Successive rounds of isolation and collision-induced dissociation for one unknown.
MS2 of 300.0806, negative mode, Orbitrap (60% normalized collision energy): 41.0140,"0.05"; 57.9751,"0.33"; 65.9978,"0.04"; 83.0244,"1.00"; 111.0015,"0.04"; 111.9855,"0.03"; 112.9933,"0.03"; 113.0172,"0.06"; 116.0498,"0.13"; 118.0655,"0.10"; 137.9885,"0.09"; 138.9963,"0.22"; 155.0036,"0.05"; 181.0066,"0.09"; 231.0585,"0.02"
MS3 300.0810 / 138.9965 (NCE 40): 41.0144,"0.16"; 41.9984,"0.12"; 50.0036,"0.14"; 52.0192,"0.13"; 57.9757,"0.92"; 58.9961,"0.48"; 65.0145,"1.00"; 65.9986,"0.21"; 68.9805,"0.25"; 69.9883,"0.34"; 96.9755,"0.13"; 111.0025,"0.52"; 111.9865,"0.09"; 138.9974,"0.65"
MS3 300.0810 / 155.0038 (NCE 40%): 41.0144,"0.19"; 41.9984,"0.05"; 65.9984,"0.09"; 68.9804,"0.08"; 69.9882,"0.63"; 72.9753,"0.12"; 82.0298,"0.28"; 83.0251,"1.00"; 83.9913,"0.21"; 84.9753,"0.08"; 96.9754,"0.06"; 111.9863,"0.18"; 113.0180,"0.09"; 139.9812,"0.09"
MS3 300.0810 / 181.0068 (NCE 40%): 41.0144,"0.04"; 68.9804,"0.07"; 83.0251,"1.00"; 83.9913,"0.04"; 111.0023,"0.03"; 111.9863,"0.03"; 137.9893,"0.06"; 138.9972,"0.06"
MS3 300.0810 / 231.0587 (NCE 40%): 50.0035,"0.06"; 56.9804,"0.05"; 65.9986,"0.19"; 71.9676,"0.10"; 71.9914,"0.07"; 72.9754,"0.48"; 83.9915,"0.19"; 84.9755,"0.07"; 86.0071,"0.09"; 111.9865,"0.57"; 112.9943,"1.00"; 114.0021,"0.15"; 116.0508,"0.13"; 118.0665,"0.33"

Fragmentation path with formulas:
C15H14N3O2S-, minus C10H11NO gives C5H3N2OS-
C15H14N3O2S-, minus C8H9N gives C7H5N2O2S-
C15H14N3O2S-, minus C3H3NO gives C12H11N2OS-
- Name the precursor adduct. [M-H]-
- Neutral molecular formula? C15H15N3O2S
- Write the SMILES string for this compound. CC(=O)Nc1nc(CC(=O)N2CCc3ccccc32)cs1
